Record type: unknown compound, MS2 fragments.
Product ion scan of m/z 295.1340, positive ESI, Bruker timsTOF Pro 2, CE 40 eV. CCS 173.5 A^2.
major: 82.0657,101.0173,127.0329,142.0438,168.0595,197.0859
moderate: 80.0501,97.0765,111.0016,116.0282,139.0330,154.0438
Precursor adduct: [M+H]+
What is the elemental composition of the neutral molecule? C12H18N6OS
Best-matching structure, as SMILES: CCc1noc(CN2CCN(c3nc(C)ns3)CC2)n1
